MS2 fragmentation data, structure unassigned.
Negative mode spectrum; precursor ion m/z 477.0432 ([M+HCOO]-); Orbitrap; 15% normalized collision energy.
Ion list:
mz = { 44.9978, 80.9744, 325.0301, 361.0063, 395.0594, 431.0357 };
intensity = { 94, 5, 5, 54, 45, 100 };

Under [M+HCOO]-, neutral M equals 477.0432 - 44.9982 = 432.0450 Da.
Mass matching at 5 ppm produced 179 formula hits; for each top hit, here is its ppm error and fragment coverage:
C20H7ClF2N8 -0.1 ppm, 100%
C22H10ClF5N2 -0.6 ppm, 100%
C14H14ClF5N4O2S +0.9 ppm, 100%
NOTE: C14H14ClF5N4O2S and C20H7ClF2N8 tie on coverage -> reporting C14H14ClF5N4O2S (+0.9 ppm, RDBE 7)
Taking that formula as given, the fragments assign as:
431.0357 C14H13ClF5N4O2S-, loss of formic acid from the adduct (CH2O2)
395.0594 C14H12F5N4O2S-, loss of CH3ClO2
The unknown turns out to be Padsevonil; its formula is C14H14ClF5N4O2S and its SMILES is COCc1nn2c(CN3CC(CC(F)(F)Cl)CC3=O)c(C(F)(F)F)nc2s1.
